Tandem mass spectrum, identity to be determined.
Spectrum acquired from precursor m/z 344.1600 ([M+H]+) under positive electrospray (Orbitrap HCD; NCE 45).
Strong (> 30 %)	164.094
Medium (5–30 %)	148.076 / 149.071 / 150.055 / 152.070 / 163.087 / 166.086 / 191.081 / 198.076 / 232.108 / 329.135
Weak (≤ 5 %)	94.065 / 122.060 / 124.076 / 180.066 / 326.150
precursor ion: C18H22N3O4+
formula: C18H21N3O4
rdbe: 10
groups: amide; aniline nitrogen; benzene ring
smiles: CN1CCOc2ccc(NC(=O)c3coc(C4CCOCC4)n3)cc21
